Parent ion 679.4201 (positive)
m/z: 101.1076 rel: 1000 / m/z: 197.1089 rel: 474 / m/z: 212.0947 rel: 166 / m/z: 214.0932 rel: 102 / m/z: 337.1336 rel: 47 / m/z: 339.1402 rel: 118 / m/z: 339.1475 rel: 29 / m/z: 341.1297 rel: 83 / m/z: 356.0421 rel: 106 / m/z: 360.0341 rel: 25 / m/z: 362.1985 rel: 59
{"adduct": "[2M+H]+", "neutral_mass": "339.2059", "formula": "C19H25N5O", "smiles": "CC1CN(C(=O)NCc2ccc(-n3ccc(C4CC4)n3)cc2)CCN1", "instrument": "Bruker timsTOF Pro 2", "collision_energy": "40 eV", "ccs": "248.3"}
